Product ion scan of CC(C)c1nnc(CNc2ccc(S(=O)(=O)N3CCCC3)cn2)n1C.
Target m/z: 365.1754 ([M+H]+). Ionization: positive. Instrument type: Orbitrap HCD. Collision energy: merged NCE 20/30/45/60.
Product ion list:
peaks = {42.034: (7, "C2H4N+"), 70.065: (21, "C4H8N+"), 84.081: 27, 94.065: 7, 95.073: 9, 107.060: (5, "C6H7N2+"), 108.081: 7, 111.079: (12, "C5H9N3+"), 123.055: 5, 126.102: (63, "C6H12N3+"), 138.102: (100, "C7H12N3+"), 153.113: (11, "C7H13N4+"), 230.140: (15, "C12H16N5+"), 240.080: (8, "C10H14N3O2S+"), 246.135: 20, 365.174: (100, "C16H25N6O2S+")}
